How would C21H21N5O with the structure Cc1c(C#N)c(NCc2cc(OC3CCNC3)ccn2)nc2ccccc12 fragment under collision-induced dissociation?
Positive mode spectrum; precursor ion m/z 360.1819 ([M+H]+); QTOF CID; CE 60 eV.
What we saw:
68.014|125
80.050|171 [C5H6N+]
96.045|72 [C5H6NO+]
108.045|999 [C6H6NO+]
127.054|51 [C10H7+]
140.050|71 [C10H6N+]
158.085|87 [C10H10N2+]
169.077|76 [C11H9N2+]
183.080|176
184.087|336 [C11H10N3+]
196.088|126 [C12H10N3+]
219.090|102
231.081|58
246.103|105 [C16H12N3+]
247.088|60 [C16H11N2O+]
259.075|76 [C16H9N3O+]
273.091|96 [C17H11N3O+]
274.098|428 [C17H12N3O+]
276.100|65 [C16H12N4O+]
291.123|58 [C17H15N4O+]
CCS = 194.1
